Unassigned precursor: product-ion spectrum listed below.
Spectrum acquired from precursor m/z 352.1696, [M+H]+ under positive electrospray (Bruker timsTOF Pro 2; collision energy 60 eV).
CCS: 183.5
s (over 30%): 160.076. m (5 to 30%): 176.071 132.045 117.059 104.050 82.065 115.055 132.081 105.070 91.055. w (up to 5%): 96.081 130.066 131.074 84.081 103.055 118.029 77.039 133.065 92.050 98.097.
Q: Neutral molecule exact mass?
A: 351.1617
Q: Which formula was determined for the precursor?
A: C17H26N3O3S+
Q: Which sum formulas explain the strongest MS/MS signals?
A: 160.076 C10H10NO+; 132.045 C8H6NO+; 117.059 C5H11NS+
Q: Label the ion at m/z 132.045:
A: C8H6NO+
Q: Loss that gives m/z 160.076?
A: C7H16N2O2S
Q: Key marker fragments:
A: 84.081 = tetrahydropyridinium (piperidine type)
Q: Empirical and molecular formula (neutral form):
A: C17H25N3O3S
Q: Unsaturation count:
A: 7
Q: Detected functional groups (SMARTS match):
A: lactam, secondary amine, sulfonamide, benzene ring, piperidine
Q: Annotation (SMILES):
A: C1CCN(S(=O)(=O)c2ccc(N3CCCC3=O)cc2)CC1CNC
Q: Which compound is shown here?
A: 1-[4-({3-[(methylamino)methyl]piperidin-1-yl}sulfonyl)phenyl]pyrrolidin-2-one
